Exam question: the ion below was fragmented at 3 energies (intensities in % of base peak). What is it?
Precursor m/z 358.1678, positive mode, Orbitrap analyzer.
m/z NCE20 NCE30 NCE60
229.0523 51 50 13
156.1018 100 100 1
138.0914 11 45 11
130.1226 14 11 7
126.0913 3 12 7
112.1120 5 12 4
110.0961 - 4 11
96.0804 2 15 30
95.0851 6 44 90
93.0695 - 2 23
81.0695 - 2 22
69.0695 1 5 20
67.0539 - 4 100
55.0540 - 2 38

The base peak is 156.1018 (C8H14NO2+) when the collision energy is low and 67.0539 (C5H7+) when it is high.
ADDUCT: [M+H]+
FRAGMENTS: 229.0523 C11H6FN4O+; 156.1018 C8H14NO2+; 138.0914 C8H12NO+; 130.1226 C7H16NO+; 126.0913 C7H12NO+; 112.1120 C7H14N+; 110.0961 C7H12N+; 96.0804 C6H10N+
FORMULA: C18H20FN5O2
SMILES: N#Cc1c(F)cccc1-n1ccc(NC(=O)N2CCC(CCO)CC2)n1
